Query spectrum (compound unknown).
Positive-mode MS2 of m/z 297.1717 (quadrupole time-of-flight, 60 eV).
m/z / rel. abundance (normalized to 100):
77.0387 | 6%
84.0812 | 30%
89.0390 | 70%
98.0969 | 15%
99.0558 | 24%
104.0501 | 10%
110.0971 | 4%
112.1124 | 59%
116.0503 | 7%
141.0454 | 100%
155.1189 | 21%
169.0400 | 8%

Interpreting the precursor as [M+H]+ gives M = 297.1717 - 1.0073, i.e. 296.1644 Da.
Entry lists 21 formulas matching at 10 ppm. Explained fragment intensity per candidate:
C14H21FN4O2 -1.5 ppm, 70%
C17H20N4O +2.4 ppm, 100%
C15H25N2O2P -3.2 ppm, 70%
C14H24N4OS -9.0 ppm, 70%
Result: C17H20N4O explains the most MS/MS signal at +2.4 ppm, RDBE 10.
Sub-formulas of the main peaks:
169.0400 C10H5N2O+, loss of C7H16N2
141.0454 C9H5N2+, loss of C8H16N2O
112.1124 C7H14N+, loss of C10H7N3O
98.0969 C6H12N+, loss of C11H9N3O
84.0812 C5H10N+, loss of C12H11N3O; tetrahydropyridinium (piperidine type)
Substructure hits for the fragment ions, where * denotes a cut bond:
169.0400 *c1oc(-c2ccccc2)nc1C#N
112.1124 *CCN1CCCCC1
98.0969 *CN1CCCCC1
84.0812 *N1CCCCC1
Assigned: 2-phenyl-5-{[2-(piperidin-1-yl)ethyl]amino}-1,3-oxazole-4-carbonitrile / C17H20N4O / n1c(-c2ccccc2)oc(NCCN2CCCCC2)c1C#N
